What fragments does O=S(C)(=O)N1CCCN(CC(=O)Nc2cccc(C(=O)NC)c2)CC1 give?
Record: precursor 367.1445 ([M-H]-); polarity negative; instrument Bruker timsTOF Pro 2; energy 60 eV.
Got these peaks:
#ProductMz, Abundance, Ion
78.9737, 37, HNO2S-
78.9852, 16, CH3O2S-
92.0512, 91, C6H6N-
93.9967, 44, CH4NO2S-
118.0289, 10, C7H4NO-
120.0122, 18, C3H6NO2S-
149.0730, 100, C8H9N2O-
189.0667, 26, C10H9N2O2-
Collision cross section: 189.1
